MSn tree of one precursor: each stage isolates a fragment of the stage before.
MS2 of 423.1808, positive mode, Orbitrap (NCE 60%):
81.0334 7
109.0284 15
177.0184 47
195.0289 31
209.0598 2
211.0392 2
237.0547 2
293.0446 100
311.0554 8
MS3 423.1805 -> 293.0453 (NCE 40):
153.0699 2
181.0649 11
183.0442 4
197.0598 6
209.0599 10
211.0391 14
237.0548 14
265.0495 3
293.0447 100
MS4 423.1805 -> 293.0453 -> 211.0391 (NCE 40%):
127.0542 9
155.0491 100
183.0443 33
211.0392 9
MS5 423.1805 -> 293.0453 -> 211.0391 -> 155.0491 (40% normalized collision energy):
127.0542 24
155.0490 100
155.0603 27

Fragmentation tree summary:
C25H27O6+ -(C8H18O)-> C17H9O5+
1. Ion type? [M+H]+
2. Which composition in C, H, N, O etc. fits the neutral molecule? C25H26O6
3. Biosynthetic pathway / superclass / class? Shikimates and Phenylpropanoids > Isoflavonoids
4. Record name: 8-prenylluteone
5. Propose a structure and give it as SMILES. CC(C)=CCc1c(O)c(CC=C(C)C)c2occ(-c3ccc(O)cc3O)c(=O)c2c1O
